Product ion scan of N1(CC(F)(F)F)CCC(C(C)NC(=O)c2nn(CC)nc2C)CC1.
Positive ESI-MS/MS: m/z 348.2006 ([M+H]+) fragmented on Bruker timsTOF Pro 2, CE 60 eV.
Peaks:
76.056	95
83.010	166	C2H2F3+
92.031	365	C3H4F2N+
96.081	40	C6H10N+
110.022	942	C3H3F3N+
110.035	917	C4H4N3O+
112.037	523	C3H5F3N+
126.053	999	C4H7F3N+
138.053	740	C5H7F3N+
138.067	933	C6H8N3O+
152.068	37	C6H9F3N+
194.116	174	C9H15F3N+
CCS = 178.9
